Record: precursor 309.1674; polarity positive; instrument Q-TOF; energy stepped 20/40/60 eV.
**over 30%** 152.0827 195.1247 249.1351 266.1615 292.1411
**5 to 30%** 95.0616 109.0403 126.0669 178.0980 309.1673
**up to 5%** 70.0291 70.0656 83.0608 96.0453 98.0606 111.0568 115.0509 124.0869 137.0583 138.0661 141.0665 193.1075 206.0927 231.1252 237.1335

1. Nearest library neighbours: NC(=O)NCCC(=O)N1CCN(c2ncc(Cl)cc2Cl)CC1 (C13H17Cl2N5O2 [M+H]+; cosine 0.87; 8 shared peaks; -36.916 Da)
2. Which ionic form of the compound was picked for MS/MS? [M+H]+
3. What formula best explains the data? C13H20N6O3
4. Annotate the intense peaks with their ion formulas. 292.1411 C13H18N5O3+; 195.1247 C9H15N4O+; 152.0827 C7H10N3O+
5. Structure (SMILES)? COc1ccnc(N2CCN(C(=O)CCNC(N)=O)CC2)n1
